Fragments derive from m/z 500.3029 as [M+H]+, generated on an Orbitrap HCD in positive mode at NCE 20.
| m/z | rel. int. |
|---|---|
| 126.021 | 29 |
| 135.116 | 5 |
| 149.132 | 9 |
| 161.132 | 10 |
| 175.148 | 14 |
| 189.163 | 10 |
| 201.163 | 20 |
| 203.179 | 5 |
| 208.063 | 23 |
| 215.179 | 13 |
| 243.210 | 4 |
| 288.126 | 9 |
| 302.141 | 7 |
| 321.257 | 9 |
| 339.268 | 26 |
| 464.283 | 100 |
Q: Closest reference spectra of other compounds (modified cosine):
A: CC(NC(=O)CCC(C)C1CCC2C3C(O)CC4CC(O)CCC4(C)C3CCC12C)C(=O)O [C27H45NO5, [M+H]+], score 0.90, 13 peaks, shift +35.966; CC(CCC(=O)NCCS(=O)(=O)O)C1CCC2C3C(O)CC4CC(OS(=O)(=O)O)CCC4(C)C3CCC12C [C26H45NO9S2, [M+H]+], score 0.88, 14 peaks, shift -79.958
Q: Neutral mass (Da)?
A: 499.2968
Q: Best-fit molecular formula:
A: C26H45NO6S
Q: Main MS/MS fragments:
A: 464.283 C26H42NO4S+; 339.268 C24H35O+; 126.021 C2H8NO3S+
Q: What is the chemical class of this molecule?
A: Steroids and steroid derivatives / Bile acids, alcohols and derivatives
Q: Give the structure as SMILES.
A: O=S(=O)(O)CCNC(=O)CCC(C)C1CCC2C3C(O)CC4CC(O)CCC4(C)C3CCC12C
Q: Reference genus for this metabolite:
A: Homo
